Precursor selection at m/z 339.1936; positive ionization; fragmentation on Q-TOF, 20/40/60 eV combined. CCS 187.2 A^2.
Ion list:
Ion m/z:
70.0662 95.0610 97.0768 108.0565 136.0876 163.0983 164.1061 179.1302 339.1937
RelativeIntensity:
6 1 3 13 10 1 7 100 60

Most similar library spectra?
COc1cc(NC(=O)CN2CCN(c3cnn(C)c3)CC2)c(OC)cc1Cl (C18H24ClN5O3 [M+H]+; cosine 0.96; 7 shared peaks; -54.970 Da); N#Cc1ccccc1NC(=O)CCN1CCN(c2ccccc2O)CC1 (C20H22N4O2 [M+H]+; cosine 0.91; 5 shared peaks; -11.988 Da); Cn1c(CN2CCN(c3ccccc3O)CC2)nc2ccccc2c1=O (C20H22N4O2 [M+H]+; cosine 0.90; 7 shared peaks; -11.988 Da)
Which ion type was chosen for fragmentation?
[M+H]+
What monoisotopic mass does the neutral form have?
338.1855
Formulas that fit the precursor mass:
C17H35ClS2 (-1.6 ppm), C18H22N6O (+2.4 ppm), C15H26N6OS (-7.6 ppm), C20H31ClS (+8.4 ppm), C11H27N6O4P (+9.4 ppm); 35 CHNOPSFCl formulas within 10 ppm
Formula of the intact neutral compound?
C18H22N6O
Formula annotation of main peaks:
179.1302 C9H15N4+; 136.0876 C7H10N3+; 108.0565 C5H6N3+; 97.0768 C5H9N2+; 70.0662 C4H8N+
Contained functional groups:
tertiary amine; benzene ring; piperazine; pyrazole; pyrimidine
Assigned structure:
Cn1cc(N2CCN(Cc3nc4ccccc4c(=O)n3C)CC2)cn1
